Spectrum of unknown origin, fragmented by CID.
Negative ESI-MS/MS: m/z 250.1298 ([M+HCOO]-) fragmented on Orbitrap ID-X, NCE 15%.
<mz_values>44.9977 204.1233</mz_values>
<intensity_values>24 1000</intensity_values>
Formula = C9H19NO4
Smiles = CC(C)(CO)C(O)C(=O)NCCCO
